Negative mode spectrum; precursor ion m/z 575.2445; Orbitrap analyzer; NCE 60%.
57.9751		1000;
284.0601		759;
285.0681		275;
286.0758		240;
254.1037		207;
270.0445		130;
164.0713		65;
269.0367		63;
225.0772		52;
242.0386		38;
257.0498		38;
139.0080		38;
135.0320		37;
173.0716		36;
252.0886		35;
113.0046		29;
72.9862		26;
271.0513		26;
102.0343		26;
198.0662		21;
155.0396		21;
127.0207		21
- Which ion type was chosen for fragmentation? [M-H]-
- Formula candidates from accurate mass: C30H36N6O4S (-0.2 ppm), C28H38FN4O6P (+0.8 ppm), C25H39F3N6O2S2 (-1.8 ppm), C18H40ClF3N6O9 (+3.5 ppm); 245 CHNOPSFCl formulas within 5 ppm
- Identify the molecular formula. C30H36N6O4S
- What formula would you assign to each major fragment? 286.0758 C13H12N5OS-; 284.0601 C13H10N5OS-; 254.1037 C13H12N5O-
- Can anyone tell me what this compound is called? IL-15-IN-1
- Structure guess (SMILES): CCOC(=O)c1cccc(NC(=O)CCCCCCCSc2nnc(Cc3nn(C)c(=O)c4ccccc34)n2C)c1
